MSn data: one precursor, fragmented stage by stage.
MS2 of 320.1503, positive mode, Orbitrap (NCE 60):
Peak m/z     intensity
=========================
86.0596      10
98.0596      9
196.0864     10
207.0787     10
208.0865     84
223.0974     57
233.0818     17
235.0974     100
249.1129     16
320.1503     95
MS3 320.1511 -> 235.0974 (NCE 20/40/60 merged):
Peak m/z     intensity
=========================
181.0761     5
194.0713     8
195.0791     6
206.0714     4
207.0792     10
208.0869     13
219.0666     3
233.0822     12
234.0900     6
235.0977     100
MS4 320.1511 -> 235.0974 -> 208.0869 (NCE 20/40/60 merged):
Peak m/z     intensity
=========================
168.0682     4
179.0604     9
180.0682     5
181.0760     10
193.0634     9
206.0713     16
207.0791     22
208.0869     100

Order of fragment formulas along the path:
C18H18N5O+ -(C4H7NO)-> C14H11N4+ -(CHN)-> C13H10N3+
Which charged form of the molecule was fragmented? [M+H]+. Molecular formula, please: C18H17N5O. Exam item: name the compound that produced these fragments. 3-methyl-1-[(4-morpholinylmethylene)amino]pyrido[1,2-a]benzimidazole-4-carbonitrile. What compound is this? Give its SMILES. Cc1cc(N=CN2CCOCC2)n2c(nc3ccccc32)c1C#N.
